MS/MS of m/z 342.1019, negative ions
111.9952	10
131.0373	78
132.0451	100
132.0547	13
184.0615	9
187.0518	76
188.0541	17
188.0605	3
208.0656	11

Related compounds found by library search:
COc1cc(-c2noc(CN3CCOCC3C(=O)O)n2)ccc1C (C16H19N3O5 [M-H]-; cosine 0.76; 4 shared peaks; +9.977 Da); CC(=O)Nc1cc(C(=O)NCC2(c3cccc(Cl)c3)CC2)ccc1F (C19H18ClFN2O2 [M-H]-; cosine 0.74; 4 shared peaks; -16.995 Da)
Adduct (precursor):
[M-H]-
Exact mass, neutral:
343.1088
Give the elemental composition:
C18H18ClN3O2
What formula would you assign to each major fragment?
187.0518 C10H7N2O2-; 132.0451 C8H6NO-; 111.9952 C5H3ClN-
Groups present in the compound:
amide, benzene ring, pyridine, aryl chloride
Please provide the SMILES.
Cc1ccc(C(=O)NCC2CC2)cc1NC(=O)c1ccncc1Cl
Instrument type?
Bruker timsTOF Pro 2
Collision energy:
60 eV
CCS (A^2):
187.8
